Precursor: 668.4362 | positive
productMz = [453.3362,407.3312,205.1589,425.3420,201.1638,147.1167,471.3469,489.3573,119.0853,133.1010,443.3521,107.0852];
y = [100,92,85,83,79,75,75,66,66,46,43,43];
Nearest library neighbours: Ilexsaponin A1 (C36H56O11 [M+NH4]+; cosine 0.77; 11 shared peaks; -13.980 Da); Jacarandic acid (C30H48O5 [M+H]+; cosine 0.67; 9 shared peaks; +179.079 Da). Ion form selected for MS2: [M+NH4]+. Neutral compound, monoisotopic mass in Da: 650.4030. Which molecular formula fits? C36H58O10. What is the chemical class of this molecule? Terpene glycosides. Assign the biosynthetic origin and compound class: Terpenoids; Triterpenoids; Ursane and Taraxastane triterpenoids. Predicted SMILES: CC1CCC2(C(=O)OC3OC(CO)C(O)C(O)C3O)CCC3(C)C(=CCC4C5(C)CC(O)C(O)C(C)(C)C5CCC43C)C2C1(C)O. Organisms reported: Rubus ellipticus, Rosa laevigata, Potentilla erecta, Combretum quadrangulare and 12 more. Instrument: Orbitrap ID-X. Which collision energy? merged NCE 15/20/60.
